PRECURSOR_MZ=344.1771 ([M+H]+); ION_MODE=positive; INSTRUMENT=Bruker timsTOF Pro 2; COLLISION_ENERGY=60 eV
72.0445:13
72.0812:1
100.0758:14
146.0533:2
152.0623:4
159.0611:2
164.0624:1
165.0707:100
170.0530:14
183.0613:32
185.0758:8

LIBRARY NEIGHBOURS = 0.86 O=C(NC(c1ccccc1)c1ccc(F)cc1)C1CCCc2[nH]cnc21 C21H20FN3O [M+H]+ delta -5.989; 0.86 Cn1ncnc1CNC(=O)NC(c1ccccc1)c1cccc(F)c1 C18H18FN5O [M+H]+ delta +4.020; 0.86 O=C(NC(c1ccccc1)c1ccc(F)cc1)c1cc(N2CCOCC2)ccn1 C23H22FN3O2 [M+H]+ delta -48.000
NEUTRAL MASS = 343.1696
FORMULA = C19H22FN3O2
FRAGMENTS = 185.0758 C13H10F+, 183.0613 C13H8F+, 100.0758 C5H10NO+, 72.0445 C3H6NO+
GROUPS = amide, urea, benzene ring, aryl fluoride
SMILES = c1(C(NC(=O)NCCC(=O)N(C)C)c2cccc(F)c2)ccccc1
NAME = 3-({[(3-fluorophenyl)(phenyl)methyl]carbamoyl}amino)-N,N-dimethylpropanamide
